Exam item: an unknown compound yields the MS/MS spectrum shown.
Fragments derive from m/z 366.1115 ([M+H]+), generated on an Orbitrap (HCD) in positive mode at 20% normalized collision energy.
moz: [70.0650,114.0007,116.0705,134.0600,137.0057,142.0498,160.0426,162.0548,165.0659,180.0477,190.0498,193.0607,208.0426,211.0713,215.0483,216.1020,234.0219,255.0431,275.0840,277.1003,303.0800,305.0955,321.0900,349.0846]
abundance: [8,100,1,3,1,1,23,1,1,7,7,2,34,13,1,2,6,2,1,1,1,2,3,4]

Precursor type [M+H]+; M(neutral) = 366.1115 - 1.0073 = 365.1042 Da.
Neutral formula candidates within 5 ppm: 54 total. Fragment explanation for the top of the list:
C14H21F2N3O2S2 -0.3 ppm, 98%
C16H19N3O5S -0.9 ppm, 100%
C11H20ClN7O3S +1.5 ppm, 92%
C15H25FNO2PS2 -1.7 ppm, 91%
C10H20N7O4PS +2.0 ppm, 99%
Formula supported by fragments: C16H19N3O5S, -0.9 ppm, RDBE 9.
Annotated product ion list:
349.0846 C16H17N2O5S+, loss of ammonia (H3N)
321.0900 C15H17N2O4S+, loss of formamide (or NH3 + CO) (CH3NO)
234.0219 C11H8NO3S+, loss of C5H12N2O2
211.0713 C9H11N2O4+, loss of C7H9NOS
208.0426 C10H10NO2S+, loss of C6H10N2O3
190.0498 C10H8NO3+, loss of C6H12N2O2S
160.0426 C6H10NO2S+, loss of C10H10N2O3
114.0007 C4H4NOS+, loss of C12H16N2O4
70.0650 C4H8N+, loss of C12H12N2O5S
Structural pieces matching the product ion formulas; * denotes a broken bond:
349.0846 *C(C(=O)NC1C(=O)N2C1SC(C)(C)C2C(=O)O)c1ccc(O)cc1
160.0426 *C1SC(C)(C)C(C(=O)O)N1*
The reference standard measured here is amoxicillin, C16H19N3O5S, c1(C(N)C(=O)NC2C(=O)N3C2SC(C)(C)C3C(=O)O)ccc(O)cc1.
Compound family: Beta lactams
